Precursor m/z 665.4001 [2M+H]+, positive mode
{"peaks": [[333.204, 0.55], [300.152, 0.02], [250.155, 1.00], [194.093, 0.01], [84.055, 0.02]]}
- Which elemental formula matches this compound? C16H24N6O2
- Write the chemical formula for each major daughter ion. 333.204 C16H25N6O2+, 250.155 C13H20N3O2+
- State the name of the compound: 2-[(2S,4R)-4-methoxy-2-(4-methyl-4H-1,2,4-triazol-3-yl)pyrrolidin-1-yl]-6-(2-methylpropoxy)pyrazine
- Assigned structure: COC1CC(c2nncn2C)N(c2cncc(OCC(C)C)n2)C1
- Instrument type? Bruker timsTOF Pro 2
- Energy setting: 40 eV
- Collision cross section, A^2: 250.8
